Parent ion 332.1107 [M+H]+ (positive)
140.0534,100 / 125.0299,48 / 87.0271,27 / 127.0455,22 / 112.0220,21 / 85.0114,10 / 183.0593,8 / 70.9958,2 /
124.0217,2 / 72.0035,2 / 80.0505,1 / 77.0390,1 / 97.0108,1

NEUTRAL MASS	331.1024
FORMULA	C13H21N3O3S2
SMILES	CCc1cnc(CCNC(=O)N2CCS(=O)(=O)CC2C)s1
INSTRUMENT	Bruker timsTOF Pro 2
COLLISION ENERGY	60 eV
CCS	171.1
